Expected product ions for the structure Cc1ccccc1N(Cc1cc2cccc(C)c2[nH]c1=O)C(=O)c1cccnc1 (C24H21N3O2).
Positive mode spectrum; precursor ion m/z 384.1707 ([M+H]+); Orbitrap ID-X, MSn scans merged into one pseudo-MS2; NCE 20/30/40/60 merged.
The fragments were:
384.1710:93 C24H22N3O2+
172.0759:1000 C11H10NO+
157.0523:32 C10H7NO+
144.0808:405 C10H10N+
143.0730:56 C10H9N+
142.0652:21 C10H8N+
132.0445:24 C8H6NO+
129.0573:44 C9H7N+
128.0621:22
115.0542:62
106.0286:43 C6H4NO+
91.0542:34 C7H7+
78.0336:32 C5H4N+
